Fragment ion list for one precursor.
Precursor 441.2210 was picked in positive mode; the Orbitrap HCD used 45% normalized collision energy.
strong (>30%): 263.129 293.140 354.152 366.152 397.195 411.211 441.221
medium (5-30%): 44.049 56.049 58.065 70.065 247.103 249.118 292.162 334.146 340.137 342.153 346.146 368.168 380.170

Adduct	[M+H]+
Precursor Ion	C23H27F2N6O+
Neutral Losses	CH2O (formaldehyde) to 411.211
Formula	C23H26F2N6O
Rdbe	13
Class	Organonitrogen compounds / Amines
Groups	tertiary amine; aniline nitrogen; nitrile; pyridine; piperidine; pyrrolidine
Smiles	N#Cc1ccnc(Nc2cc(C3CCN(C4COC4)CC3)cc(N3CCC(F)(F)C3)n2)c1
